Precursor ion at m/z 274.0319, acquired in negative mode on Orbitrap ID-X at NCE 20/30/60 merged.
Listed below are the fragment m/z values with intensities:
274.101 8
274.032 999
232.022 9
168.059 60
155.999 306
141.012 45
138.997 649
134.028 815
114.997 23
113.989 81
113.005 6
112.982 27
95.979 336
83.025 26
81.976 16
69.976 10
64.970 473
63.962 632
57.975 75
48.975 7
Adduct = [M-H]-
Formula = C9H13N3O3S2
Smiles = CC(=O)Nc1ncc(S(=O)(=O)NCC2CC2)s1
